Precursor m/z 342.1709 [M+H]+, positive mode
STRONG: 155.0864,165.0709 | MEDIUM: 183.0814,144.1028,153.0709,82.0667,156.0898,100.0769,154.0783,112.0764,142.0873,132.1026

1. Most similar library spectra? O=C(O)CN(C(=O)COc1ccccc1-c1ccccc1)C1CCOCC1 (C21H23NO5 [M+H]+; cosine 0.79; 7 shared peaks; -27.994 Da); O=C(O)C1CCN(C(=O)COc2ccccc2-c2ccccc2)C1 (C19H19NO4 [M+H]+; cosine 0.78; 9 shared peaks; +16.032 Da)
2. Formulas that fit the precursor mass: C20H23NO4 (+2.7 ppm), C15H32ClNOS2 (+6.6 ppm), C21H24FNS (+6.7 ppm); 41 CHNOPSFCl formulas within 10 ppm
3. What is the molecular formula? C20H23NO4
4. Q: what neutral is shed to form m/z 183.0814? C7H13NO3
5. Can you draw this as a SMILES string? COC1CC(CO)N(C(=O)COc2ccccc2-c2ccccc2)C1
6. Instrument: Bruker timsTOF Pro 2
7. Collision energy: 40 eV
8. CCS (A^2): 179.3
